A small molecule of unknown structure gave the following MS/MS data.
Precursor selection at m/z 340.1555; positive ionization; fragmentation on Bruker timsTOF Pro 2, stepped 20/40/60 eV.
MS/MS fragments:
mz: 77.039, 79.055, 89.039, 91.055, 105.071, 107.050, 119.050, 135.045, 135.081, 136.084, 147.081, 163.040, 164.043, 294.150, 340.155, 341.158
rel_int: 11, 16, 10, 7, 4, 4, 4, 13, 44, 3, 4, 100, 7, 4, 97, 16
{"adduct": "[M+H]+", "formula": "C20H21NO4", "smiles": "c1ccc(C(=O)N2CCCCc3ccc(OC)cc32)cc1CC(=O)O"}
